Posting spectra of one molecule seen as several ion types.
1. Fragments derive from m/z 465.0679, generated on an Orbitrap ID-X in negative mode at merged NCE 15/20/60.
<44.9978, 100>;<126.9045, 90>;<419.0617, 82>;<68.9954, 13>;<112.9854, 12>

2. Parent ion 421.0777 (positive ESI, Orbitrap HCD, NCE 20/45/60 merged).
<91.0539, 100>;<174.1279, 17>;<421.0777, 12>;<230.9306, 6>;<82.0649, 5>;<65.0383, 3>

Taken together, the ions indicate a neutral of 420.0697 from 465.0679 as [M+HCOO]-; 420.0704 from 421.0777 as [M+H]+.
FORMULA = C19H21IN2O
FRAGMENTS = from the [M+HCOO]- precursor, 419.0617 C19H20IN2O-; 126.9045 I-
CLASS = Benzylpiperidines
SMILES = O=C(NC1CCN(Cc2ccccc2)CC1)c1ccc(I)cc1
NAME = 4-IBP
